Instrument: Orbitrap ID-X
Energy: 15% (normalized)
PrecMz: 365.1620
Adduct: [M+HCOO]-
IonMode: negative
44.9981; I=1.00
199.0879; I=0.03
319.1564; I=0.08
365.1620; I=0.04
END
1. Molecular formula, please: C19H20N4O
2. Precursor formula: C20H21N4O3-
3. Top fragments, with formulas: 319.1564 C19H19N4O-
4. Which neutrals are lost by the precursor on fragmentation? CH2O2 (formic acid from the adduct) to 319.1564
5. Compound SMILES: C1c2ccnn2CCC1NC(=O)NCc1cccc2ccccc12
